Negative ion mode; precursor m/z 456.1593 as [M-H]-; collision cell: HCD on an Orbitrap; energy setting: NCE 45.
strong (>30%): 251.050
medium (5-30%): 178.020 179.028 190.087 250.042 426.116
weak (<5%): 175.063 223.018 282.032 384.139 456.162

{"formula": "C23H27N3O5S", "smiles": "CCOC(=O)c1sc2nc(CN3CCc4cc(OC)c(OC)cc4C3C)[nH]c(=O)c2c1C"}
